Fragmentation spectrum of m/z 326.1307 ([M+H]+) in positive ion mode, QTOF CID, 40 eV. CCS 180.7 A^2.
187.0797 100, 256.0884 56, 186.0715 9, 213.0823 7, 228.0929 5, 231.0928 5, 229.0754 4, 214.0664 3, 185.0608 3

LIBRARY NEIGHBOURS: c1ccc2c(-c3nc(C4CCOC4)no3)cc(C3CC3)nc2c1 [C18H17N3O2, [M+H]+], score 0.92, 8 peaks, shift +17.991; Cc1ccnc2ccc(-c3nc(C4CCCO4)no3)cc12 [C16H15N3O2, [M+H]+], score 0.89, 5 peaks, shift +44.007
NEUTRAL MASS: 325.1227
CANDIDATE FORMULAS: C18H16FN3O2 (+2.4 ppm), C14H25Cl2NO3 (+7.0 ppm), C15H17F6N (-9.5 ppm); 46 CHNOPSFCl formulas within 10 ppm
FORMULA: C18H16FN3O2
SMILES: Fc1ccc2nc(C3CC3)cc(-c3nc(C4CCOC4)no3)c2c1
